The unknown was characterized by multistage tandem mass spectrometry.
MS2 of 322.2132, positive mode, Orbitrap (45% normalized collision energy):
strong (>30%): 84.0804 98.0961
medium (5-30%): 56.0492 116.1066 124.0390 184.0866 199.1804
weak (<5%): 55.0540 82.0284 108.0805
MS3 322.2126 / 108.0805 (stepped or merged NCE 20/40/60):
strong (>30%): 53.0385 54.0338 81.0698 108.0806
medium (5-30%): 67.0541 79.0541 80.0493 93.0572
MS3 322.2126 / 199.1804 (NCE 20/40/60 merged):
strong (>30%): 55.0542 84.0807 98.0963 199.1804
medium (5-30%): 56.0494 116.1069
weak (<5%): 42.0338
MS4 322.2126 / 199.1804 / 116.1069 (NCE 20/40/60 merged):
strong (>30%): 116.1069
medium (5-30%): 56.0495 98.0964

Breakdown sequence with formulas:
C17H28N3O3+, minus C10H18N2O3 gives C7H10N+
C17H28N3O3+, minus C6H5NO2 gives C11H23N2O+, minus C5H9N gives C6H14NO+
Q: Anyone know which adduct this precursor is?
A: [M+H]+
Q: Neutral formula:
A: C17H27N3O3
Q: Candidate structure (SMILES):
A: o1nc(C)cc1CC(=O)N1CCC(OCCN2CCCC2)CC1
